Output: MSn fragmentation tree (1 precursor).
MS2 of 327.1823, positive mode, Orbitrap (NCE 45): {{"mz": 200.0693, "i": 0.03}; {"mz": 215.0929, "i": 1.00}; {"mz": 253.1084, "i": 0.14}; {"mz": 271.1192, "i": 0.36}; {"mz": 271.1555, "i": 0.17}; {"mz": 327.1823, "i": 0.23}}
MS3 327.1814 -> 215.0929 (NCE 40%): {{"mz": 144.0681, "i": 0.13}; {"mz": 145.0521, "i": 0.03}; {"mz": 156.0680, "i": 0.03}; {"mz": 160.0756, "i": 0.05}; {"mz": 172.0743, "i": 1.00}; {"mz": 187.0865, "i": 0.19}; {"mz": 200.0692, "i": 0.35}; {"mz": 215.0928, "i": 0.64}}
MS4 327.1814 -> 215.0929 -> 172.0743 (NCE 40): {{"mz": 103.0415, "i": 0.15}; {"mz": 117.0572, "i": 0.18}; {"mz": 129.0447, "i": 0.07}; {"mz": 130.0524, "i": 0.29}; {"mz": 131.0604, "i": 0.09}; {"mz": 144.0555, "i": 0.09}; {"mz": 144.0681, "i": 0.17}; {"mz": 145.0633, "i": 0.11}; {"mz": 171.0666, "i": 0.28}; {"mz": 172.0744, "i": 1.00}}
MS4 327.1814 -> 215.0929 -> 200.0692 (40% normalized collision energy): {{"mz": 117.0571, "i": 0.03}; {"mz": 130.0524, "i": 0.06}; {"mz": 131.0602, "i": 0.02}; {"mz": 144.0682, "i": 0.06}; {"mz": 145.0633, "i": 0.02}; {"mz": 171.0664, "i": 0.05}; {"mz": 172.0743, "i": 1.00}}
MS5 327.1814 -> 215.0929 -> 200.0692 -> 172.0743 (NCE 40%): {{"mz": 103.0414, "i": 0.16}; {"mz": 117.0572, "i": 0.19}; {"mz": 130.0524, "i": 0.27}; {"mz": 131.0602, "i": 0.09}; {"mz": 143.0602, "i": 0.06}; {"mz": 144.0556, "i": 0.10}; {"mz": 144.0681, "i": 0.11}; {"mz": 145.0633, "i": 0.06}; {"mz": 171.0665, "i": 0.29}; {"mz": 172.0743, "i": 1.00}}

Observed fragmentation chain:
C18H23N4O2+ -(C7H12O)-> C11H11N4O+ -(C2H3O)-> C9H8N4+
C18H23N4O2+ -(C7H12O)-> C11H11N4O+ -(CH3)-> C10H8N4O+ -(CO)-> C9H8N4+
So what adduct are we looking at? [M+H]+. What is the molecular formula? C18H22N4O2. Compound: N-(1-isobutyl-6-methoxy-1H-pyrazolo[3,4-b]quinolin-3-yl)propanamide. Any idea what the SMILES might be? CCC(=O)Nc1nn(CC(C)C)c2nc3ccc(OC)cc3cc12.
